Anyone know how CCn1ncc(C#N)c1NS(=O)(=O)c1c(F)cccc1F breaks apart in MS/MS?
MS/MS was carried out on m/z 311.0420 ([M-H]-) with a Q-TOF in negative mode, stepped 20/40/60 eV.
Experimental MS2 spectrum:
'311.042','100' (C12H9F2N4O2S-); '119.037','17' (C5H3N4-); '93.015','15' (C6H2F-); '90.010','10' (C4N3-); '92.026','9'; '129.016','9'; '113.021','9' (C6H3F2-); '211.043','7'
CCS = 158.6
